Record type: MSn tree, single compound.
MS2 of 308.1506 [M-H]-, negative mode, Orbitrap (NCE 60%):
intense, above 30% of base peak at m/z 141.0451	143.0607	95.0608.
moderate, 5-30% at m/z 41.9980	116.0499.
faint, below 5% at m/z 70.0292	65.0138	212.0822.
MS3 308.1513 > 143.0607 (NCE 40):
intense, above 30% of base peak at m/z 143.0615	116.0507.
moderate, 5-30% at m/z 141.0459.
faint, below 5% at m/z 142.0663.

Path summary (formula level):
C17H18N5O- -(C8H11N3O)-> C9H7N2-
{"formula": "C17H19N5O", "smiles": "Cc1cc(C)n(CCC(=O)NN=Cc2c[nH]c3ccccc23)n1"}
